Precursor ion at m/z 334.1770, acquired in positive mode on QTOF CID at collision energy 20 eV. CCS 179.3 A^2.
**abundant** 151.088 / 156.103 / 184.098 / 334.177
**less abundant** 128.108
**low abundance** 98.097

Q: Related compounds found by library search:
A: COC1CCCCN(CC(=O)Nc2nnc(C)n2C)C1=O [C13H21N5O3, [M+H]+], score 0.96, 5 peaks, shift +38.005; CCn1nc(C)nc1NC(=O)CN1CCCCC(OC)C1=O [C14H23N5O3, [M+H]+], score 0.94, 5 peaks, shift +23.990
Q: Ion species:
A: [M+H]+
Q: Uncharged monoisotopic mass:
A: 333.1689
Q: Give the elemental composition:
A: C17H23N3O4
Q: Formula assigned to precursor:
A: C17H24N3O4+
Q: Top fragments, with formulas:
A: 184.098 C9H14NO3+, 156.103 C8H14NO2+, 151.088 C8H11N2O+, 128.108 C7H14NO+, 98.097 C6H12N+
Q: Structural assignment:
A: COC1CCCCN(CC(=O)N2CCOc3ncc(C)cc32)C1=O
